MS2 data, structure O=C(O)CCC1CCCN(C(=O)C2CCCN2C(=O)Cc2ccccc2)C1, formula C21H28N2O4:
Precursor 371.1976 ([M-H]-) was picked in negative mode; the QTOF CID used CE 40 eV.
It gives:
mz,intensity,formula
117.035,2,C8H5O-
156.103,8,C8H14NO2-
186.056,3,C11H8NO2-
209.165,20,C12H21N2O-
214.087,8,C13H12NO2-
253.155,100,C13H21N2O3-
